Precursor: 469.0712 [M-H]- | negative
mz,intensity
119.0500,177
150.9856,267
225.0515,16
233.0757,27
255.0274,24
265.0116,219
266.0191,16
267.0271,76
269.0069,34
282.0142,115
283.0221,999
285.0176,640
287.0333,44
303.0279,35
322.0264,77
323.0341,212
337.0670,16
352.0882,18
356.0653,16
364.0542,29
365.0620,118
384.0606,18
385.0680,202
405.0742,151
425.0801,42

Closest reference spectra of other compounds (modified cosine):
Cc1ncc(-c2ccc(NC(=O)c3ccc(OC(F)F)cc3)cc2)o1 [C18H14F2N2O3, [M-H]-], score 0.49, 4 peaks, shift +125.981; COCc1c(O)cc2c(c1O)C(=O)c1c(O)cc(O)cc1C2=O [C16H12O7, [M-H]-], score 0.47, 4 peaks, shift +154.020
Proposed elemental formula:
C25H17F3O4S
What's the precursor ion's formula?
C25H16F3O4S-
Class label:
Cinnamic acids
Structure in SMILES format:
CC(F)(F)c1cc(F)ccc1-c1sc2cc(O)ccc2c1Oc1ccc(C=CC(=O)O)cc1
Which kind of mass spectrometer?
Orbitrap ID-X
Collision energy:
NCE 45%
